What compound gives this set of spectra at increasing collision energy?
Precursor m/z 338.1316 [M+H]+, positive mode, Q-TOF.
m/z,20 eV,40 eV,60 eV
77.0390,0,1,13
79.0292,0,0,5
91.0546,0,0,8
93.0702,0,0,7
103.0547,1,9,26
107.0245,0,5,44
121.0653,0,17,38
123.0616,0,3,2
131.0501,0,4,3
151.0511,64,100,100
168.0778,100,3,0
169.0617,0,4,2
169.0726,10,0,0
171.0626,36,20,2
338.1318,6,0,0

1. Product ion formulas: 171.0626 C9H9F2O+; 121.0653 C8H9O+; 107.0245 C5H3N2O+; 103.0547 C8H7+; 77.0390 C6H5+
2. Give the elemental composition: C16H17F2N3O3
3. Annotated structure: CC(NC(=O)c1cn2c(n1)COCC2)c1cccc(OC(F)F)c1
